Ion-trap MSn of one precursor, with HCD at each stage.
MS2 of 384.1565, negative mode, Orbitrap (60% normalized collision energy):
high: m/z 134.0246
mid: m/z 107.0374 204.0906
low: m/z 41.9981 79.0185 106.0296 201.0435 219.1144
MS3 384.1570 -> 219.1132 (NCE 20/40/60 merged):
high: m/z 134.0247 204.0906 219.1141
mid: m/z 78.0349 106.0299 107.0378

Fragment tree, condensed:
C20H22N3O5- -(C8H7NO3)-> C12H15N2O2-
- Name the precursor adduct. [M-H]-
- Formula: C20H23N3O5
- Proposed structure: COc1ccc(NC(=O)C2CCCN2C(=O)C(C)NC(=O)c2ccco2)cc1
